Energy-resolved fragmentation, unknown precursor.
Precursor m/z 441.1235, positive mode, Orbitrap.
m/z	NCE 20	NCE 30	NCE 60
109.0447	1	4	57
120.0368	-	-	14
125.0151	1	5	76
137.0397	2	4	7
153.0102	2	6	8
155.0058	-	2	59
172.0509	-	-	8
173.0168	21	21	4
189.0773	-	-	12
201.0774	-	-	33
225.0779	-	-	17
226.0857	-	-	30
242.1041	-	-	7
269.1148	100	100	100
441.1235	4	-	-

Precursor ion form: [M+H]+. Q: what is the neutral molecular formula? C21H18ClFN6O2. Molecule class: Organoheterocyclic compounds > Diazines > Pyrimidines and pyrimidine derivatives. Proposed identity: Ravoxertinib. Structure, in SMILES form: Cn1nccc1Nc1nccc(-c2ccn(C(CO)c3ccc(Cl)c(F)c3)c(=O)c2)n1.
